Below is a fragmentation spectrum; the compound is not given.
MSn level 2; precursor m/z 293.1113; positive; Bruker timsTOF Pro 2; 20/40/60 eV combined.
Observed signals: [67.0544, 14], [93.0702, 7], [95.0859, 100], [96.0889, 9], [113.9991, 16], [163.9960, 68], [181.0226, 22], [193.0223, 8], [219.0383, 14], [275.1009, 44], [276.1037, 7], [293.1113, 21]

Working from [M+H]+: M = 293.1113 - 1.0073 = 292.1040 Da.
The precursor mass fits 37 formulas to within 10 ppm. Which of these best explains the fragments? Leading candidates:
C12H15F3N2O3 +1.9 ppm, 95%
C8H17N6O4P -3.0 ppm, 95%
C9H17ClN6O3 -3.6 ppm, 95%
Equal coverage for C12H15F3N2O3 and C8H17N6O4P in the MS/MS; the formula we report is C12H15F3N2O3 (+1.9 ppm, RDBE 5).
Given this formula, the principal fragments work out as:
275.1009 C12H14F3N2O2+, loss of water (H2O)
219.0383 C8H6F3N2O2+, loss of C4H10O
193.0223 C6H4F3N2O2+, loss of C6H12O
181.0226 C5H4F3N2O2+, loss of C7H12O
163.9960 C5HF3NO2+, loss of C7H15NO
95.0859 C7H11+, loss of C5H5F3N2O3
67.0544 C5H7+, loss of C7H9F3N2O3
Structure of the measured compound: N-[(5,5-dimethyloxolan-2-yl)methyl]-5-(trifluoromethyl)-1,3-oxazole-4-carboxamide, C12H15F3N2O3, CC1(C)CCC(CNC(=O)c2ncoc2C(F)(F)F)O1.
